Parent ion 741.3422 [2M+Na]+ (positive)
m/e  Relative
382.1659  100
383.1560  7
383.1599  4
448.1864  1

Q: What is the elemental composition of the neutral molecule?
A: C18H22FN5O2
Q: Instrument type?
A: Bruker timsTOF Pro 2
Q: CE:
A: 20 eV
Q: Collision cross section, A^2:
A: 264.9
